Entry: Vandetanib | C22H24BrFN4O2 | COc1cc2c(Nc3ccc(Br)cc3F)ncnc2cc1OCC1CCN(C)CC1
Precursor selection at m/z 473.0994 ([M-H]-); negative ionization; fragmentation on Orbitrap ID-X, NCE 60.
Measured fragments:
78.9184	100	Br-
297.9608	93
269.9660	76
325.9556	65	C14H5BrN3O2-
311.9765	53	C14H7BrN3O-
339.9713	44	C15H7BrN3O2-
233.0585	16
261.0532	12
270.9497	9
326.9635	9	C14H6BrN3O2-
282.9738	6
310.9681	5	C14H6BrN3O-
237.0533	4
209.0582	4	C12H7N3O-
340.9790	4	C15H8BrN3O2-
232.0509	3
